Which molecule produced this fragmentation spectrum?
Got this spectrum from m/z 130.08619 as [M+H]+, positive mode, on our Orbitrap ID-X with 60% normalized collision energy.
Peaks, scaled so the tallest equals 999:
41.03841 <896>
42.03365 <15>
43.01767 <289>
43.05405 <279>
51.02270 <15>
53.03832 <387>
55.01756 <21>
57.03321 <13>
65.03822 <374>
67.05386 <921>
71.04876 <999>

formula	C6H11NO2
class	Carboxylic acids and derivatives / Amino acids, peptides, and analogues
smiles	C(=O)(O)CCC(N)C=C
name	vigabatrin
